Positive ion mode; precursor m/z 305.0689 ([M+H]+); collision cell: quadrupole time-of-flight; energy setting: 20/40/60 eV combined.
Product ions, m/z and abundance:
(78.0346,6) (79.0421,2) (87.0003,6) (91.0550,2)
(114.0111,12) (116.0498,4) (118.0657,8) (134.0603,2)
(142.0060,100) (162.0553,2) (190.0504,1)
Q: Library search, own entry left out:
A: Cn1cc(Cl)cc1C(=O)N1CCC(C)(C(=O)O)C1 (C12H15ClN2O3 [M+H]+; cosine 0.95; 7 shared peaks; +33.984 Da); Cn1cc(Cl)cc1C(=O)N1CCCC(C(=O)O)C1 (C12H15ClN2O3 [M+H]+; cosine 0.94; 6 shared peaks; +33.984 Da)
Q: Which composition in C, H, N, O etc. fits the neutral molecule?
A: C15H13ClN2O3
Q: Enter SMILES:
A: Cn1cc(Cl)cc1C(=O)N1CC(C(=O)O)c2ccccc21
